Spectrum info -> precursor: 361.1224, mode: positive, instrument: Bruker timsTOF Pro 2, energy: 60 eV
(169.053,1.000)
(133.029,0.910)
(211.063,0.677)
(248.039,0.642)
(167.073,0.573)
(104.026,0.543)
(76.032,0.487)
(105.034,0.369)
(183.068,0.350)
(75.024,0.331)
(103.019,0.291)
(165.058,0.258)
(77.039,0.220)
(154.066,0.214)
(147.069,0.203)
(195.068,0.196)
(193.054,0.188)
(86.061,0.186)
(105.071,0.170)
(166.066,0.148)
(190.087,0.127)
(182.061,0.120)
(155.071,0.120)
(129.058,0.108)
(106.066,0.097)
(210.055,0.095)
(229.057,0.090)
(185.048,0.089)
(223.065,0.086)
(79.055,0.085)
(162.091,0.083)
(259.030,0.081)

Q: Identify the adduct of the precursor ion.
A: [M+H]+
Q: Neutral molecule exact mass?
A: 360.1144
Q: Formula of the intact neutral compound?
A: C18H20N2O4S
Q: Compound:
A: N1-ethyl-N3-(4-methanesulfonylphenyl)-N1-methylbenzene-1,3-dicarboxamide
Q: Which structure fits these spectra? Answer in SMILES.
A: O=S(C)(=O)c1ccc(NC(=O)c2cccc(C(=O)N(C)CC)c2)cc1
